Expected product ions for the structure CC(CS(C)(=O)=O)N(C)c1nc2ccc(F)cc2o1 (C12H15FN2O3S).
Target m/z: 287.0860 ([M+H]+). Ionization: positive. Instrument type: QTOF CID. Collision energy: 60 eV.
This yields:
152.0392,100
165.0464,55 <C8H6FN2O+>
83.0298,34
109.0326,26 <C3H9O2S+>
137.0275,23
97.0327,22
138.0351,19 <C7H5FNO+>
167.0620,16 <C8H8FN2O+>
98.0402,16
111.0244,12
110.0400,7 <C6H5FN+>
151.0431,6
81.0010,6 <CH5O2S+>
123.0376,5
95.0295,5
110.0169,5
82.0216,4
164.0507,4 <C9H7FNO+>
126.0356,3
125.0642,3
